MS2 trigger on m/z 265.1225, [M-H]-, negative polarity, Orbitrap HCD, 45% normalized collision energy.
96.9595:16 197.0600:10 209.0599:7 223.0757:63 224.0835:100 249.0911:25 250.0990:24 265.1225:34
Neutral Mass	266.1307
Formula	C18H18O2
Precursor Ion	C18H17O2-
Class	Benzene and substituted derivatives / Biphenyls and derivatives
Np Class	Shikimates and Phenylpropanoids / Lignans / Neolignans
Smiles	C=CCc1ccc(O)c(-c2ccc(O)c(CC=C)c2)c1
Name	Honokiol
